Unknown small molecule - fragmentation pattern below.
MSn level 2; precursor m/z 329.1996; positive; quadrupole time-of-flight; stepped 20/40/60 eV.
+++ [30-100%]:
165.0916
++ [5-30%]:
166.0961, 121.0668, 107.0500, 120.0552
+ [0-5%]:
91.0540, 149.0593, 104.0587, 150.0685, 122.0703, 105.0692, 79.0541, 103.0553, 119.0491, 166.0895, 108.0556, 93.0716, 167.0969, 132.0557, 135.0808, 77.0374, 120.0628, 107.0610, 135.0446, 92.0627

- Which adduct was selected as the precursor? [M+H]+
- Neutral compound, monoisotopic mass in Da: 328.1899
- Precursor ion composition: C18H25N4O2+
- Base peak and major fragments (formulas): 165.0916 C10H13O2+, 149.0593 C9H9O2+, 121.0668 C8H9O+, 120.0552 C6H6N3+, 107.0500 C7H7O+, 91.0540 C7H7+
- Formula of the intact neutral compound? C18H24N4O2
- Determine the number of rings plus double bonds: 9
- Top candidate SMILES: COc1cc(C)c(CN2CCN(c3cnccn3)CC2)cc1OC
